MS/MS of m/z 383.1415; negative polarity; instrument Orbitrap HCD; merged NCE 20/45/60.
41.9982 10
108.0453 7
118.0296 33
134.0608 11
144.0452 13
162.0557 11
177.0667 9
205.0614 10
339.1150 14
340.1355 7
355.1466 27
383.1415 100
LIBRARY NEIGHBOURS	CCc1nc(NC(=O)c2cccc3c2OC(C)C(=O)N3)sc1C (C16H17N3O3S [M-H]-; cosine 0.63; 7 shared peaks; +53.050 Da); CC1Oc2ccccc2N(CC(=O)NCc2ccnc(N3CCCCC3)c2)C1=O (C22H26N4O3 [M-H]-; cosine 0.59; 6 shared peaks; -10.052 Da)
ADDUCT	[M-H]-
NEUTRAL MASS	384.1485
FORMULA	C21H21FN2O4
FRAGMENTS	355.1466 C20H20FN2O3-, 339.1150 C19H16FN2O3-, 162.0557 C9H8NO2-, 144.0452 C9H6NO-, 118.0296 C7H4NO-
DIAGNOSTIC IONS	41.9982 = cyanate
RDBE	12
SMILES	CC1Oc2c(cccc2C(=O)NC2(c3ccc(F)cc3)CCOCC2)NC1=O
